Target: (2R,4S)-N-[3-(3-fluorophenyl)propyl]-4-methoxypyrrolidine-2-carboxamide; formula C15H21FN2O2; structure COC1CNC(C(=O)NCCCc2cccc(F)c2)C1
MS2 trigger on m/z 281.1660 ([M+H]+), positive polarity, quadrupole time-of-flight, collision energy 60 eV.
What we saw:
mz,intensity,formula
68.0500,81,C4H6N+
83.0297,20,
100.0763,30,C5H10NO+
109.0451,100,C7H6F+
CCS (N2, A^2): 160.8
